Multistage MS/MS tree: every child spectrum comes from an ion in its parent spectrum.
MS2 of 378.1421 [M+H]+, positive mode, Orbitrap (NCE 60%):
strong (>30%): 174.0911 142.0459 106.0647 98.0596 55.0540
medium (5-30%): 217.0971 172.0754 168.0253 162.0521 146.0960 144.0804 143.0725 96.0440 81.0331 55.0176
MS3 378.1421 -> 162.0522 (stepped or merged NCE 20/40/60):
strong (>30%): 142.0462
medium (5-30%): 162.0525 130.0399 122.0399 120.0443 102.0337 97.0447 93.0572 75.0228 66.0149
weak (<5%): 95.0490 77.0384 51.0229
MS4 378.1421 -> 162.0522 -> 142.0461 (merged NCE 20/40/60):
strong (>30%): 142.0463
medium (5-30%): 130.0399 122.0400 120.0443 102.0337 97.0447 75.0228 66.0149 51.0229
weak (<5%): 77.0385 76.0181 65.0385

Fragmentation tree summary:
C19H19F3N3O2+ -(C12H12N2O2)-> C7H7F3N+ -(FH)-> C7H6F2N+
- Determine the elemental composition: C19H18F3N3O2
- SMILES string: O=C(NCC1CC(=O)N(c2ccccc2)C1)Nc1ccccc1C(F)(F)F
